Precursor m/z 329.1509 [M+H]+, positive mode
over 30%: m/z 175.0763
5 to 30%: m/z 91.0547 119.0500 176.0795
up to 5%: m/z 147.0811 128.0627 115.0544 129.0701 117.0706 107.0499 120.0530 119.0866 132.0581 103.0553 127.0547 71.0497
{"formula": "C18H20N2O4", "smiles": "O=C1CC(N(C(=O)c2cccc(C3CCOC3)c2)C2CC2)C(=O)N1", "name": "N-cyclopropyl-N-(2,5-dioxopyrrolidin-3-yl)-3-(oxolan-3-yl)benzamide", "instrument": "Bruker timsTOF Pro 2", "collision_energy": "stepped 20/40/60 eV", "ccs": "175.9"}
